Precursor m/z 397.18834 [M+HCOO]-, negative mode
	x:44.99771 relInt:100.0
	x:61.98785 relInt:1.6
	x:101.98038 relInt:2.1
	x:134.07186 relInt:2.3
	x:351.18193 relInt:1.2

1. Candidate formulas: C20H24N4O2 (+0.6 ppm), C16H29FO7 (+1.2 ppm), C13H24N10S (-1.3 ppm), C10H22F2N10O2 (+1.7 ppm), C17H25FN4O3 (-2.6 ppm); 21 CHNOPSFCl formulas within 5 ppm
2. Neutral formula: C20H24N4O2
3. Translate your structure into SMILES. Cc1cnn(-c2ccc(C(=O)N3CCC(NC(=O)C4CC4)CC3)cc2)c1
4. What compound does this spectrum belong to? N-{1-[4-(4-methyl-1H-pyrazol-1-yl)benzoyl]piperidin-4-yl}cyclopropanecarboxamide
5. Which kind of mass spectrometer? Orbitrap ID-X
6. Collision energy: merged NCE 20/30/60
